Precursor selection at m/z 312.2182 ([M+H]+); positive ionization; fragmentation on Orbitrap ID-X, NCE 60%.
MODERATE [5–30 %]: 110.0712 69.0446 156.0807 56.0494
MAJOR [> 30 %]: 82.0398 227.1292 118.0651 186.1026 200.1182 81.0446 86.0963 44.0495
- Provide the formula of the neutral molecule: C18H25N5
- Structure, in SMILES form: CCCN1CCN(c2nc(-c3cccc(C)c3)nnc2C)CC1
- Which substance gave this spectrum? 6-methyl-3-(3-methylphenyl)-5-(4-propylpiperazin-1-yl)-1,2,4-triazine
